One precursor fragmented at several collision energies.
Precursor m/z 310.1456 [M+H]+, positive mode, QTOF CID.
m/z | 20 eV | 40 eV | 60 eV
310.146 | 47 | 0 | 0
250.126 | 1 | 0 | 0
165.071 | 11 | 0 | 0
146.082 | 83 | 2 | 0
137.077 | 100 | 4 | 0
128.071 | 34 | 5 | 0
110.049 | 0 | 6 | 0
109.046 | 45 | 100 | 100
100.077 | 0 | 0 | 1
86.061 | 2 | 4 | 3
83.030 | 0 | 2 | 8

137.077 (C9H10F+) rules the low-energy spectrum, and 109.046 (C7H6F+) rules the high-energy one.
1. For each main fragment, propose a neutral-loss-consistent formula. 165.071 C10H10FO+, 146.082 C6H12NO3+, 137.077 C9H10F+, 128.071 C6H10NO2+, 109.046 C7H6F+
2. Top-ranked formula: C16H20FNO4
3. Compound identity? 2-{4-[3-(2-fluorophenyl)-2-methylpropanoyl]morpholin-2-yl}acetic acid
4. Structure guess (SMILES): CC(Cc1ccccc1F)C(=O)N1CCOC(CC(=O)O)C1
